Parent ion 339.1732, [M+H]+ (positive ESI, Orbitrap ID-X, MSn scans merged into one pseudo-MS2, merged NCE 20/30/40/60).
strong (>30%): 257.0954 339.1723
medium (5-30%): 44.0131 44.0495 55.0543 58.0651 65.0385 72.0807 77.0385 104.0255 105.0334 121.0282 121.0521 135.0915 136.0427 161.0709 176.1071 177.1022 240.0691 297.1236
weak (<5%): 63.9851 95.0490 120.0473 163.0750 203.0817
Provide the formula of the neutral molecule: C17H26N2O3S. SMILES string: CCN(CC)S(=O)(=O)c1ccc(C(=O)NC2CCCCC2)cc1.
